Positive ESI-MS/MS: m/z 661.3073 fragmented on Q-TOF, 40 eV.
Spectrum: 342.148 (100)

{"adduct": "[2M+Na]+", "neutral_mass": "319.1584", "formula": "C18H22FNO3", "fragments": "342.148 C18H22FNNaO3+"}
